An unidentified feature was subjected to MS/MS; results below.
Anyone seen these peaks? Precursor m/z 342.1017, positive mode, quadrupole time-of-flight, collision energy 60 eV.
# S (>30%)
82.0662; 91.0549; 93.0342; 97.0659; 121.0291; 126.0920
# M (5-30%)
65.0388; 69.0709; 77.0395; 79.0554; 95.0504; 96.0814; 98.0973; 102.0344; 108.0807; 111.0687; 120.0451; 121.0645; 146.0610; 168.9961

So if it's [M+H]+, the molecule itself is 342.1017 - 1.0073 = 341.0944 Da.
76 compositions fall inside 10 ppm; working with C15H19NO6S (+3.3 ppm; RDBE 7).
Proposed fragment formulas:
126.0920 C7H12NO+, loss of C8H8O5S
121.0291 C7H5O2+, loss of C8H15NO4S
97.0659 C6H9O+, loss of C9H11NO5S
93.0342 C6H5O+, loss of C9H15NO5S
91.0549 C7H7+, loss of C8H13NO6S
82.0662 C5H8N+, loss of C10H12O6S
77.0395 C6H5+, loss of C9H15NO6S; phenyl
Identified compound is 2-{1,9-dioxa-4-azaspiro[5.5]undecane-4-sulfonyl}benzoic acid; C15H19NO6S; O=C(O)c1ccccc1S(=O)(=O)N1CCOC2(CCOCC2)C1
